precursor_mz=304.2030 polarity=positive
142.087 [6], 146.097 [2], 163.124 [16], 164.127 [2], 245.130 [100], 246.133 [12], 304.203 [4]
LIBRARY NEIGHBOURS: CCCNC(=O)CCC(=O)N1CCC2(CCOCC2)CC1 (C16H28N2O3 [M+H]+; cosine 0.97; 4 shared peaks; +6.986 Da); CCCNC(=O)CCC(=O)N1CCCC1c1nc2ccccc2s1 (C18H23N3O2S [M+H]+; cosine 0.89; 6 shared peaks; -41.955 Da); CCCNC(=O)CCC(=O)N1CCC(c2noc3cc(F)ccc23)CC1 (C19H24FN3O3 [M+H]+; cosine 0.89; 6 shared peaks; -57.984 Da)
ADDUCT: [M+H]+
NEUTRAL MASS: 303.1947
CANDIDATE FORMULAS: C14H26FN3O3 (-0.3 ppm), C10H25N9S (+1.2 ppm), C17H25N3O2 (+3.5 ppm), C12H25F4N3O (+7.7 ppm), C14H26F5N (-9.3 ppm); 12 CHNOPSFCl formulas within 10 ppm
FORMULA: C17H25N3O2
FRAGMENTS: 245.130 C14H17N2O2+; 163.124 C10H15N2+; 142.087 C7H12NO2+
SMILES: CCCNC(=O)CCC(=O)N1CCC(c2ccccn2)CC1
INSTRUMENT: Bruker timsTOF Pro 2
COLLISION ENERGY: 20 eV
CCS: 169.9
